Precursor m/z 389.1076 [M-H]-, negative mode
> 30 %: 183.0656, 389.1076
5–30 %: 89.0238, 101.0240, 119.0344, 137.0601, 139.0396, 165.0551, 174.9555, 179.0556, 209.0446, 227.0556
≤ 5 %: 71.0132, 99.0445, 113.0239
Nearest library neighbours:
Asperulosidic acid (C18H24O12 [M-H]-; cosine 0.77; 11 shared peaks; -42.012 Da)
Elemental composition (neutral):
C16H22O11
What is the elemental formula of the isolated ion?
C16H21O11-
Peak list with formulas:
209.0446 C10H9O5-; 183.0656 C9H11O4-; 165.0551 C9H9O3-
Determine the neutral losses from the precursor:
C6H12O6 (a hexose) to 209.0446
Origin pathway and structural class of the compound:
Terpenoids / Monoterpenoids / Iridoids monoterpenoids
What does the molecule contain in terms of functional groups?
carboxylic acid, alcohol, glycoside
Q: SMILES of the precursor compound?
O=C(O)C1=COC(OC2OC(CO)C(O)C(O)C2O)C2C(CO)=CC(O)C12
Give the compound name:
Deacetylasperulosidic acid
Common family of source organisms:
Rubiaceae
Instrument:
Orbitrap ID-X
CE:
20% (normalized)
